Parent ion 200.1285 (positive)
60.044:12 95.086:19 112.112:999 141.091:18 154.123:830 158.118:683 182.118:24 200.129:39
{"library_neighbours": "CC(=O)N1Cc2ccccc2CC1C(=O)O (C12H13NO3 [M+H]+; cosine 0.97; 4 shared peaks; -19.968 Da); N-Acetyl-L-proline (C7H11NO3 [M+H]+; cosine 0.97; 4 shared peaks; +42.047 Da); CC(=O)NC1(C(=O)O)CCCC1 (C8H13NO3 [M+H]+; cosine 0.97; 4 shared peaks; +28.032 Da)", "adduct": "[M+H]+", "formula": "C10H17NO3", "fragments": "158.118 C8H16NO2+, 154.123 C9H16NO+, 112.112 C7H14N+", "smiles": "CC(=O)NC1(C(=O)O)CCCCCC1", "instrument": "Orbitrap ID-X", "collision_energy": "NCE 20"}
